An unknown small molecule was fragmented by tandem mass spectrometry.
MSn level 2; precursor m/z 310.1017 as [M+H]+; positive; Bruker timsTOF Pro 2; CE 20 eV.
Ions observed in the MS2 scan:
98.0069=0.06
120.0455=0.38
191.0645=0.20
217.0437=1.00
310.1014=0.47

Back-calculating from [M+H]+, 310.1017 - 1.0073 yields a neutral mass of 309.0944 Da.
Entry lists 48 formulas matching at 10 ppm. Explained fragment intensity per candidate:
C8H15F4N3O5 -1.2 ppm, 100%
C17H15N3OS +2.7 ppm, 100%
C13H15N3O6 -5.4 ppm, 100%
Both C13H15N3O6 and C17H15N3OS rationalize the MS/MS pattern to the same extent, and the correct formula is C17H15N3OS (+2.7 ppm, RDBE 12).
The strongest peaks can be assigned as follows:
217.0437 C11H9N2OS+, loss of C6H7N
191.0645 C10H11N2S+, loss of C7H5NO
120.0455 C7H6NO+, loss of C10H10N2S
98.0069 C4H4NS+, loss of C13H12N2O
Bond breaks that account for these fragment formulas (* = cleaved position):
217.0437 *C(=O)c1ccc(NCc2cscn2)cc1
191.0645 *c1ccc(NCc2cscn2)cc1
120.0455 *C(=O)Nc1ccccc1
98.0069 *Cc1cscn1
This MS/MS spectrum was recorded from O=C(Nc1ccccc1)c1ccc(NCc2cscn2)cc1, which has the formula C17H15N3OS.
